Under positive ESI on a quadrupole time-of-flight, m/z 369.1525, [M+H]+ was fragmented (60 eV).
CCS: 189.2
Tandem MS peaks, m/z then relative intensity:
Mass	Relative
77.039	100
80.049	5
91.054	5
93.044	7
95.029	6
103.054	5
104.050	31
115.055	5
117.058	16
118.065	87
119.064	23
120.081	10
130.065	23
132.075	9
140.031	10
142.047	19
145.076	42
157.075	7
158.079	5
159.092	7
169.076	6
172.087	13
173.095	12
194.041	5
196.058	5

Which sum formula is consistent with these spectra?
C20H18F2N4O
Output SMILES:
Cc1c(NC2CCN(c3c(F)cccc3F)C2=O)cnn1-c1ccccc1
